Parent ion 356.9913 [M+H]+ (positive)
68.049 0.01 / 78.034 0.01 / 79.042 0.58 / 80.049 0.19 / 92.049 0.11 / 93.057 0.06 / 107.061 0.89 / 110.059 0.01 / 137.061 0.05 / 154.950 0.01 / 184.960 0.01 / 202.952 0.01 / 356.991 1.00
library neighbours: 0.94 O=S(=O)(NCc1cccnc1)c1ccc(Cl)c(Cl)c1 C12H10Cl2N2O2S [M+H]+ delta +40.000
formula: C13H13BrN2O3S
name: 4-bromo-3-methoxy-N-[(pyridin-3-yl)methyl]benzene-1-sulfonamide
smiles: COc1cc(S(=O)(=O)NCc2cccnc2)ccc1Br
instrument: Bruker timsTOF Pro 2
collision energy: stepped 20/40/60 eV
ccs: 176.6
